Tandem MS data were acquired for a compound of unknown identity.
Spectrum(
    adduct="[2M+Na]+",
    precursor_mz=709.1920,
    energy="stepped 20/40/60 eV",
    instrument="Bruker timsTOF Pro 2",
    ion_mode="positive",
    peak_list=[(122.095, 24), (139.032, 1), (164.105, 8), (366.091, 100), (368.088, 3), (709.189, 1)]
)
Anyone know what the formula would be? C16H22ClNO3S. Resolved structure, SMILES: CC1CCN(C(=O)CS(=O)(=O)C(C)c2ccc(Cl)cc2)CC1.
